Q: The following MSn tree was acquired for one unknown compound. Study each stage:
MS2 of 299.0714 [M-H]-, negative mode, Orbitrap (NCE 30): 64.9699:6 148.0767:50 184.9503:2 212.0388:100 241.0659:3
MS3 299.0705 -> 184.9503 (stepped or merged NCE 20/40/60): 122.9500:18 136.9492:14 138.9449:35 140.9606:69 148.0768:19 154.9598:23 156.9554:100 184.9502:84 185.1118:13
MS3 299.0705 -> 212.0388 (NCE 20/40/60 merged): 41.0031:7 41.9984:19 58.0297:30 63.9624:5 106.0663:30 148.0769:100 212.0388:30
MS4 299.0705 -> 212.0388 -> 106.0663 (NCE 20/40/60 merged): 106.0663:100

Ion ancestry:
C12H15N2O5S- -(C3H5NO2)-> C9H10NO3S- -(C2H2O3S)-> C7H8N-
Question: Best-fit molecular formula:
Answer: C12H16N2O5S
Question: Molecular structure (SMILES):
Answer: CC(=O)Nc1ccc(C)c(S(=O)(=O)N(C)CC(=O)O)c1
